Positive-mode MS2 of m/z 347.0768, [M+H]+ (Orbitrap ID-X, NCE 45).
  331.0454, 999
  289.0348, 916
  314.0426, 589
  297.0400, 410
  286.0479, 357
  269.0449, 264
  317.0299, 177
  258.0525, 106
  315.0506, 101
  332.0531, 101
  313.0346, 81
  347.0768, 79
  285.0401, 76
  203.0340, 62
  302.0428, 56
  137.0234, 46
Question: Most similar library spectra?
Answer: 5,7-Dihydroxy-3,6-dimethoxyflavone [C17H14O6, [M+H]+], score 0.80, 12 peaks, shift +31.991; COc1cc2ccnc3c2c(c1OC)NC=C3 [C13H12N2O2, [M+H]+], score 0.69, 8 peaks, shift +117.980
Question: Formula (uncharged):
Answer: C17H14O8
Question: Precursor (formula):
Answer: C17H15O8+
Question: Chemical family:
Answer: Phenylpropanoids and polyketides > Flavonoids > O-methylated flavonoids
Question: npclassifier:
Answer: Shikimates and Phenylpropanoids; Flavonoids; Flavonols
Question: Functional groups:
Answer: phenol, methoxy, benzene ring
Question: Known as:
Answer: Axillarin
Question: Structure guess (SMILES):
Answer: c12c(O)c(OC)c(O)cc1oc(-c1ccc(O)c(O)c1)c(OC)c2=O
Question: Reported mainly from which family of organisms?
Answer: Asteraceae
